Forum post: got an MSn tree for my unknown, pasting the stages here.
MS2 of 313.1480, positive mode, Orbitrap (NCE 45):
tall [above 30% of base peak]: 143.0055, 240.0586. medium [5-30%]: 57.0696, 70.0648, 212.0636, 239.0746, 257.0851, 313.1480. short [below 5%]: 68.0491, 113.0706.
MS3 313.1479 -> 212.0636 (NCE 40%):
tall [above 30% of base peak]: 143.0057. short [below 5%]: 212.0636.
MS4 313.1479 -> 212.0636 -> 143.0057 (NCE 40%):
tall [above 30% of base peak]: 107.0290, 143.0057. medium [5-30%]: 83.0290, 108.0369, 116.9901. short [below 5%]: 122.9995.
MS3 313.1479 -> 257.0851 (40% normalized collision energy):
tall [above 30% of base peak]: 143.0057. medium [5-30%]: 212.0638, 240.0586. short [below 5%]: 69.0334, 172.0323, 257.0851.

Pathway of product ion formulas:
C16H23ClFN2O+ -(C5H11NO)-> C11H12ClFN+ -(C4H7N)-> C7H5ClF+
C16H23ClFN2O+ -(C4H8)-> C12H15ClFN2O+
Adduct: [M+H]+
Formula: C16H22ClFN2O
Smiles: N1(Cc2c(F)cccc2Cl)CCC(C(=O)NC(C)(C)C)C1
